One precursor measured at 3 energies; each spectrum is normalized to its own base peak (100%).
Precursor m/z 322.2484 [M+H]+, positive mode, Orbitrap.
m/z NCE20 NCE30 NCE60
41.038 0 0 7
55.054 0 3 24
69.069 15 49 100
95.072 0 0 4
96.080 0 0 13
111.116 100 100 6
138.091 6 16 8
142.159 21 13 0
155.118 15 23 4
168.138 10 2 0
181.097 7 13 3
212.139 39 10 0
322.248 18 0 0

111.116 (C8H15+) rules the low-energy spectrum, and 69.069 (C5H9+) rules the high-energy one.
1. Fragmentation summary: 212.139 C10H18N3O2+, 181.097 C9H13N2O2+, 168.138 C10H18NO+, 155.118 C8H15N2O+, 142.159 C9H20N+, 138.091 C8H12NO+, 111.116 C8H15+, 96.080 C6H10N+
2. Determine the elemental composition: C18H31N3O2
3. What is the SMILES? Cc1noc(C)c1C(C)CNC(=O)N(C)C1CCC(C)(C)CC1
